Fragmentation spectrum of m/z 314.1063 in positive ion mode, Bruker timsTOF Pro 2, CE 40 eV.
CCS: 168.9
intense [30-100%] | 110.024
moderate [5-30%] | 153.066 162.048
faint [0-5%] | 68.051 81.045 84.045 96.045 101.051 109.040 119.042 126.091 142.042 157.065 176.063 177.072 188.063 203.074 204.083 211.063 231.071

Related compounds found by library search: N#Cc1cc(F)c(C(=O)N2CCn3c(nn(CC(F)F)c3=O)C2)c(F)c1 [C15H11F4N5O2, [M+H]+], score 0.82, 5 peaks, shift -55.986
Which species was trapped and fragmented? [M+H]+
Elemental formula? C12H13F2N5O3
Formula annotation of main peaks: 203.074 C7H9F2N4O+, 176.063 C6H8F2N3O+, 162.048 C5H6F2N3O+, 153.066 C7H9N2O2+, 110.024 C5H4NO2+
Unsaturation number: 8
Canonical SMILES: Cc1cc(C(=O)N2CCn3c(nn(CC(F)F)c3=O)C2)no1
